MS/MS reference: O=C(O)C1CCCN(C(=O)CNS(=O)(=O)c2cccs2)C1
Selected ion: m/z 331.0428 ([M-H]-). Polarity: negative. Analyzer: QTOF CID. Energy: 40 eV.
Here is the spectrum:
82.9958 Th / 100
128.0725 Th / 3
139.0879 Th / 7
146.9583 Th / 40
161.9686 Th / 22
287.0520 Th / 18
